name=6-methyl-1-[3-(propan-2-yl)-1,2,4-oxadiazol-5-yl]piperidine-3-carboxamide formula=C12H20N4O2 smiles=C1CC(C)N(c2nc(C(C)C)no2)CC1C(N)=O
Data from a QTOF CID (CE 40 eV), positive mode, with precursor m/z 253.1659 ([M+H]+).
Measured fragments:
81.0699|100 [C6H9+] 69.0084|40 [C2HN2O+] 79.0544|40 [C6H7+] 109.0650|21 [C7H9O+] 82.0288|18 [C4H4NO+] 124.0758|15 [C7H10NO+] 98.0966|9 [C6H12N+] 95.0490|9 [C6H7O+] 152.0712|8 96.0444|8 [C5H6NO+] 126.0915|7 [C7H12NO+] 140.0713|6 108.0809|6 [C7H10N+] 77.0384|5 [C6H5+] 112.0756|4 [C6H10NO+] 91.0546|4 [C7H7+] 111.0552|4 [C5H7N2O+] 96.0805|3 [C6H10N+] 140.0813|3 [C6H10N3O+] 123.0440|3
